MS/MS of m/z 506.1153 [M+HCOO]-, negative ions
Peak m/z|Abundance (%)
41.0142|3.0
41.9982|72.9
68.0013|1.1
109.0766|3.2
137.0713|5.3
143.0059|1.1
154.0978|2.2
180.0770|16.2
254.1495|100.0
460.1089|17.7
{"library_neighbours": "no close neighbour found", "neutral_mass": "461.1187", "formula": "C19H25ClFN3O5S", "fragments": "460.1089 C19H24ClFN3O5S-; 254.1495 C12H20N3O3-; 180.0770 C8H10N3O2-; 137.0713 C7H9N2O-; 109.0766 C6H9N2-; 41.9982 CNO-; 41.0142 CHN2-", "diagnostic_ions": "41.9982 = cyanate", "rdbe": "8", "class": "Benzenoids > Benzene and substituted derivatives > Halobenzenes", "smiles": "CCC(C)C(NC(=O)OC(C)(C)C)c1nnc(S(=O)(=O)Cc2c(F)cccc2Cl)o1", "instrument": "Orbitrap ID-X, MSn scans merged into one pseudo-MS2", "collision_energy": "merged NCE 15/20/40/60"}
